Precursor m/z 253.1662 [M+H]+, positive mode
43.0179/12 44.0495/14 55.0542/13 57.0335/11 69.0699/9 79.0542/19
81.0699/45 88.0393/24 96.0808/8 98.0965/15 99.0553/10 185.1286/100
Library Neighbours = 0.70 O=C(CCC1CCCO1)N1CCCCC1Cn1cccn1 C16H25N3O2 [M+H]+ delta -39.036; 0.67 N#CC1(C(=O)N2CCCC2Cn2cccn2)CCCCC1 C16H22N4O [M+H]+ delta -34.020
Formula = C12H20N4O2
Smiles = O=C(NCCn1ccnc1)N1CCCC(CO)C1
Instrument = Orbitrap ID-X
Collision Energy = NCE 60%
